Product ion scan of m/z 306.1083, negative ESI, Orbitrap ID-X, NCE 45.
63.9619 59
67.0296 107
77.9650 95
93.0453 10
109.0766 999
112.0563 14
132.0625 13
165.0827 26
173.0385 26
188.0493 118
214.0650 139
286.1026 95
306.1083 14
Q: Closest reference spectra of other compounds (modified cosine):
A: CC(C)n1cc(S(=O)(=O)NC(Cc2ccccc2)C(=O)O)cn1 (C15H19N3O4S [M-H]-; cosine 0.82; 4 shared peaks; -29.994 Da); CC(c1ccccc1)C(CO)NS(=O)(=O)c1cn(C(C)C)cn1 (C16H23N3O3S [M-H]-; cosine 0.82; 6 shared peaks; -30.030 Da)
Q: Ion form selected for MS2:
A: [M-H]-
Q: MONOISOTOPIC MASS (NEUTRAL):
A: 307.1166
Q: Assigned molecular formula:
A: C12H19F2N3O2S
Q: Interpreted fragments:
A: 286.1026 C12H17FN3O2S-, 214.0650 C8H12N3O2S-, 188.0493 C6H10N3O2S-, 109.0766 C6H9N2-, 77.9650 NO2S-, 67.0296 C3H3N2-, 63.9619 O2S-
Q: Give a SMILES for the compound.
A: CC(C)n1cc(S(=O)(=O)NC2CCC(F)(F)CC2)cn1
